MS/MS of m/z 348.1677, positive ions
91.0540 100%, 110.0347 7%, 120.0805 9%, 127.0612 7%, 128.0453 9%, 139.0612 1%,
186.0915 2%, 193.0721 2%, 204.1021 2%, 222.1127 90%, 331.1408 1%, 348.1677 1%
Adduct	[M+H]+
Formula	C16H21N5O4
Diagnostic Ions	91.0540 = benzyl/tropylium
Smiles	c1ccccc1CNCC1OC(n2cnc(C(N)=O)c2N)C(O)C1O
Instrument	Orbitrap ID-X
Collision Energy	merged NCE 15/20/60
